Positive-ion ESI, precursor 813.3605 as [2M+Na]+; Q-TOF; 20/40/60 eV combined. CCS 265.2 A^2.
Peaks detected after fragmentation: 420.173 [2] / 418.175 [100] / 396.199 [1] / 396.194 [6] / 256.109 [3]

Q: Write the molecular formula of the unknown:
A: C22H25N3O4
Q: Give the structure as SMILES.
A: COCCN(Cc1nc2ccccc2c(=O)[nH]1)C(=O)Cc1cc(C)ccc1OC
Q: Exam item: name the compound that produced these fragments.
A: 2-(2-methoxy-5-methylphenyl)-N-(2-methoxyethyl)-N-[(4-oxo-3,4-dihydroquinazolin-2-yl)methyl]acetamide
